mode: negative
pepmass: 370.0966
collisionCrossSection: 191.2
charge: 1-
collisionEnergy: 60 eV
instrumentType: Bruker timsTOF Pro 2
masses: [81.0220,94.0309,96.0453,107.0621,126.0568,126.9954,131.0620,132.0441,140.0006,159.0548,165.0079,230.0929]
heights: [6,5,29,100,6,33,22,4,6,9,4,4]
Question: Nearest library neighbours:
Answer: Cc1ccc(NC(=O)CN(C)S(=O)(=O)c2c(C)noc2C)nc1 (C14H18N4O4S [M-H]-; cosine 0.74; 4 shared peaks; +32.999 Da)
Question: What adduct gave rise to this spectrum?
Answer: [M-H]-
Question: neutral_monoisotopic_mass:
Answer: 371.1037
Question: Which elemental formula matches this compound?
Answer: C19H18ClN3O3
Question: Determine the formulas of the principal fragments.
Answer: 131.0620 C8H7N2-, 126.0568 C6H8NO2-, 107.0621 C6H7N2-, 96.0453 C5H6NO-, 94.0309 C5H4NO-
Question: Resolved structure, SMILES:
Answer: Cc1ccnc(NC(=O)CN(C)C(=O)C2=Cc3cc(Cl)ccc3OC2)c1
